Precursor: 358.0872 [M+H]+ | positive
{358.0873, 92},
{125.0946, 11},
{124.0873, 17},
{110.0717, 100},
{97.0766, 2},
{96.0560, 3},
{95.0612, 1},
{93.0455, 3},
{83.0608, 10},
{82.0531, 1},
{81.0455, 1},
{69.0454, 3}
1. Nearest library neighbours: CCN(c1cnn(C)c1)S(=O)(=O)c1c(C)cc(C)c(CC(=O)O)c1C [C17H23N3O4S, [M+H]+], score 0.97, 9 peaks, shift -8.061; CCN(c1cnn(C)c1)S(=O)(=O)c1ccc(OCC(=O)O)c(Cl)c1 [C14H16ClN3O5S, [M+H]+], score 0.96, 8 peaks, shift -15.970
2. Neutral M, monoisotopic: 357.0795
3. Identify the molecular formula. C14H16FN3O5S
4. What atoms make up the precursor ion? C14H17FN3O5S+
5. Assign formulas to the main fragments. 124.0873 C6H10N3+; 110.0717 C5H8N3+; 83.0608 C4H7N2+; 69.0454 C3H5N2+
6. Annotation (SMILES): CCN(c1cnn(C)c1)S(=O)(=O)c1ccc(OCC(=O)O)c(F)c1
7. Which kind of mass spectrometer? Bruker timsTOF Pro 2
8. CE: 20/40/60 eV combined
9. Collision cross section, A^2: 178.0
